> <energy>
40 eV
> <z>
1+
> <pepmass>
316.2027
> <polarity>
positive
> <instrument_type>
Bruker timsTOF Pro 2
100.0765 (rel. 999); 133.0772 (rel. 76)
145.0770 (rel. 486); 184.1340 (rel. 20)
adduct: [M+H]+
candidate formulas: C10H27ClFN7O (+1.5 ppm), C18H25N3O2 (+2.4 ppm), C15H29ClF3N (+4.3 ppm), C13H23F2N7 (-9.1 ppm); 18 CHNOPSFCl formulas within 10 ppm
formula: C18H25N3O2
fragments: 145.0770 C9H9N2+, 133.0772 C8H9N2+, 100.0765 C5H10NO+
smiles: Cn1c(CN2CCOCC2C2CCCC2O)nc2ccccc21
